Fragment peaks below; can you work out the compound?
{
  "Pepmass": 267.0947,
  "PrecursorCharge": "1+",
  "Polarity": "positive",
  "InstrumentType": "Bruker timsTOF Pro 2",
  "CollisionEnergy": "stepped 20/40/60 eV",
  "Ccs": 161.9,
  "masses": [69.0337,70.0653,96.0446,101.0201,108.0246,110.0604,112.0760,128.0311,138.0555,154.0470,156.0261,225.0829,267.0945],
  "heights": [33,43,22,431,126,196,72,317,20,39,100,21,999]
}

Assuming [M+H]+, what neutral mass results? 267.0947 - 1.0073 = 266.0874 Da.
Mass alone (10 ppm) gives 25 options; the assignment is C13H12F2N2O2, error +2.8 ppm, RDBE 8.
Working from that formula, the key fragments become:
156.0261 C7H4F2NO+, loss of C6H9NO
128.0311 C6H4F2N+, loss of C7H9NO2
112.0760 C6H10NO+, loss of C7H3F2NO
110.0604 C6H8NO+, loss of C7H5F2NO
108.0246 C6H3FN+, loss of C7H10FNO2
Bond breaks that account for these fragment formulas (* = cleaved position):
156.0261 *C(=O)Nc1cc(F)ccc1F
128.0311 *Nc1cc(F)ccc1F
112.0760 *Cc1c(C)noc1C
110.0604 *Cc1c(C)noc1C
Verdict: Cc1noc(C)c1CC(=O)Nc1cc(F)ccc1F (formula C13H12F2N2O2).
